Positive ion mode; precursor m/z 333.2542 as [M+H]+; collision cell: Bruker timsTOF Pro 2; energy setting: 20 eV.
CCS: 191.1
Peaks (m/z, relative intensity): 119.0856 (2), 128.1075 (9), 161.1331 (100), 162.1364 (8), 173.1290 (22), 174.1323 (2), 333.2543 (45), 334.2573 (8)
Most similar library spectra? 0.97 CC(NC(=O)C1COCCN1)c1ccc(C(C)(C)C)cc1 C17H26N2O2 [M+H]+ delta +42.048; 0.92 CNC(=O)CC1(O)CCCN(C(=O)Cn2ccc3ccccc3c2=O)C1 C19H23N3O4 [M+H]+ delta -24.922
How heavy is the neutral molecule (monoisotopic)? 332.2464
Top-ranked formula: C20H32N2O2
Structure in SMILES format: CC(C)Cc1ccc(C(C)NC(=O)CN(C)CC2CCOC2)cc1
